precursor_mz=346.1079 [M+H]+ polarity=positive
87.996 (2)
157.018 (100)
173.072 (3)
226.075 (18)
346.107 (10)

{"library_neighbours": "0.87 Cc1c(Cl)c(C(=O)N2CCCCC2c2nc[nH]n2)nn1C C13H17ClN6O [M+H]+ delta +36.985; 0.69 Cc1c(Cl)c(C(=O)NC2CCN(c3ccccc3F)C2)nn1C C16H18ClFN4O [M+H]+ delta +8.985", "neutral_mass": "345.0993", "formula": "C16H16ClN5O2", "groups": "amide, nitrile, pyridine, pyrrolidine, pyrazole, aryl chloride", "smiles": "Cc1c(Cl)c(C(=O)N2CCC(Oc3ccc(C#N)cn3)C2)nn1C", "instrument": "Bruker timsTOF Pro 2", "collision_energy": "stepped 20/40/60 eV"}
